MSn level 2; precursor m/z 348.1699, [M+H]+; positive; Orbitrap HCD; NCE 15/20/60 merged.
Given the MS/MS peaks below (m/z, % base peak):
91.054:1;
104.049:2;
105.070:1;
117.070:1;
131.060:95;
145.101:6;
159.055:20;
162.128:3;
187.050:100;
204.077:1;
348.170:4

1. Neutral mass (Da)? 347.1634
2. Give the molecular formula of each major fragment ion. 187.050 C10H7N2O2+, 159.055 C9H7N2O+, 131.060 C8H7N2+
3. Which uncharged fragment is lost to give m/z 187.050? C11H15N
4. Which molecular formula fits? C21H21N3O2
5. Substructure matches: amide, benzene ring
6. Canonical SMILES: CC1(C)CN(C(=O)Cn2c(=O)cnc3ccccc32)C1c1ccccc1
